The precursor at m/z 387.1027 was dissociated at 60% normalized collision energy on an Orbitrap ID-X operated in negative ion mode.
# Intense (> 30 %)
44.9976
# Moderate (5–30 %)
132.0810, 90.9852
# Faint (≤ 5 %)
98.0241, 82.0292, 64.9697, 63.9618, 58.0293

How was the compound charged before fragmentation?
[M+HCOO]-
What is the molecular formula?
C15H19FN2O4S
Can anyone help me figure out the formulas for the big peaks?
98.0241 C4H4NO2-; 82.0292 C4H4NO-; 63.9618 O2S-
Resolved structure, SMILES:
CC(=O)NCC(=O)N1CCC(c2ccccc2F)S(=O)(=O)CC1
